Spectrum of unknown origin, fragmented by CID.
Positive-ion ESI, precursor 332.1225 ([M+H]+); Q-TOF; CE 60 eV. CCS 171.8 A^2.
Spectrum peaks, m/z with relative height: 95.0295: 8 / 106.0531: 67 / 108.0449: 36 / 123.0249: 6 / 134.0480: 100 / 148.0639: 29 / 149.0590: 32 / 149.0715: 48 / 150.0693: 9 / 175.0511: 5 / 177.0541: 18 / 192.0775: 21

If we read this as [M+H]+, the neutral should be 332.1225 - 1.0073 = 331.1152 Da.
Of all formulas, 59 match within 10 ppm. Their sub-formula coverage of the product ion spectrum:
C14H16F3N3O3 +2.6 ppm, 100%
C10H15F2N9S +3.9 ppm, 100%
C17H15F2N3O2 +6.0 ppm, 100%
Coverage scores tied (C14H16F3N3O3, C10H15F2N9S); formula set to C14H16F3N3O3 (+2.6 ppm, RDBE 7).
The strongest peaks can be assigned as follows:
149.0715 C8H9N2O+, loss of C6H8F3NO2
134.0480 C7H6N2O+, loss of C7H11F3NO2
106.0531 C6H6N2+, loss of C8H11F3NO3
Structure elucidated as COc1ccn2c(C(=O)NC(C)(C)C(O)C(F)(F)F)cnc2c1; its formula is C14H16F3N3O3.
